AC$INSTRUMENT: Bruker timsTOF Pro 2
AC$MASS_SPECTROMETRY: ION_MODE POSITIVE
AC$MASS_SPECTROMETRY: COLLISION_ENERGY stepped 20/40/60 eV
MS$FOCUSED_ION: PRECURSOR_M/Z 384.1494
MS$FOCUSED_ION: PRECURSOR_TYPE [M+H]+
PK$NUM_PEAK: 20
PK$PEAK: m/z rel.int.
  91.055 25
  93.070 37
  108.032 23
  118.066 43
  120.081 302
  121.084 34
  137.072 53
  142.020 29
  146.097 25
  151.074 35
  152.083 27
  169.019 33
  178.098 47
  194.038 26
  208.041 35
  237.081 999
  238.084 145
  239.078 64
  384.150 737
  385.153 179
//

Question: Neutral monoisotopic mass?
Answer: 383.1416
Question: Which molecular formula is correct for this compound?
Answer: C19H21N5O2S
Question: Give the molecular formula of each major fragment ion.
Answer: 237.081 C10H13N4OS+; 120.081 C8H10N+; 118.066 C8H8N+
Question: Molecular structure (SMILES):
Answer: CCCc1cc(=O)n2nc(NC(C)C(=O)N3Cc4ccccc4C3)sc2n1
